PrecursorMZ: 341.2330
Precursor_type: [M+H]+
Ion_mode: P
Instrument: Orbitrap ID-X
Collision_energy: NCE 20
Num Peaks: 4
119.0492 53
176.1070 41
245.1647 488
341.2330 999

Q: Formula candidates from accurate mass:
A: C12H32N6O3S (+0.2 ppm), C20H28N4O (-1.7 ppm), C19H32O5 (+2.2 ppm), C17H34F2O2S (+2.8 ppm), C14H33ClN4O3 (+4.7 ppm); 11 CHNOPSFCl formulas within 5 ppm
Q: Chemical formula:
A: C20H28N4O
Q: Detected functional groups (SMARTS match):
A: amide, tertiary amine, benzene ring, pyrazole
Q: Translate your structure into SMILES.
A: Cc1cc(C)n(CCN2CCCN(C(=O)c3ccccc3C)CC2)n1
